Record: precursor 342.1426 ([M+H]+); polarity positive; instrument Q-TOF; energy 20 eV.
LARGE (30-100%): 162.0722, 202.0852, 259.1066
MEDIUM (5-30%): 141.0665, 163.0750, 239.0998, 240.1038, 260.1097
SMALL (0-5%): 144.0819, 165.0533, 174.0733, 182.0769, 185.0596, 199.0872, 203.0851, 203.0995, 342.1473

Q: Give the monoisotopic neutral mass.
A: 341.1351
Q: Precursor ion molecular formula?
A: C16H19F3N3O2+
Q: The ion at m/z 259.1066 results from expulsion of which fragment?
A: C4H5NO
Q: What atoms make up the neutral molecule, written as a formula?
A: C16H18F3N3O2
Q: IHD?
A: 8
Q: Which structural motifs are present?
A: amide, urea, benzene ring, trifluoromethyl
Q: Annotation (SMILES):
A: c1ccc(C2CC2NC(=O)CNC(=O)NC2CC2)c(C(F)(F)F)c1
